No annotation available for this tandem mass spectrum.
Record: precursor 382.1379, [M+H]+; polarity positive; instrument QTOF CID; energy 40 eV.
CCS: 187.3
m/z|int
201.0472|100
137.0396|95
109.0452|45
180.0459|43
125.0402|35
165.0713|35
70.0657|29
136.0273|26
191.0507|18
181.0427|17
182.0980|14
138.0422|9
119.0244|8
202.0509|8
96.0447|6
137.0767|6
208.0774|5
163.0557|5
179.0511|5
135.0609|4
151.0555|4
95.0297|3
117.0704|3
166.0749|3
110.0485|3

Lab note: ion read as [M+H]+, so M = 382.1379 - 1.0073 = 381.1306 Da.
Mass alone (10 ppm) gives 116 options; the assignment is C18H18F3N3O3, error +1.6 ppm, RDBE 10.
Breaking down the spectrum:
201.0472 C8H7F2N2O2+, loss of C10H12FNO
180.0459 C9H7FNO2+, loss of C9H12F2N2O
137.0396 C8H6FO+, loss of C10H13F2N3O2
125.0402 C7H6FO+, loss of C11H13F2N3O2
109.0452 C7H6F+, loss of C11H13F2N3O3; fluorobenzyl
What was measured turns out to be O=C(Nc1cccnc1OCC(F)F)N1CCC(Oc2cccc(F)c2)C1, i.e. C18H18F3N3O3.
